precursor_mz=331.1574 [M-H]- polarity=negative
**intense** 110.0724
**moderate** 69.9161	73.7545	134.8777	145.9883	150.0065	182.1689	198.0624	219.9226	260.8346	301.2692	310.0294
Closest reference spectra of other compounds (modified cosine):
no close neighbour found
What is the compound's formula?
C17H21FN4O2
MS2 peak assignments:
110.0724 C5H8N3-
Detected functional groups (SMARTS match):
urea; benzene ring; pyrazole; aryl fluoride
Any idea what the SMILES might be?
Cc1cc(NC(=O)NC2CC(C)(C)Oc3cc(F)ccc32)n(C)n1
Instrument:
Bruker timsTOF Pro 2
CE:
60 eV
CCS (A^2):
196.5
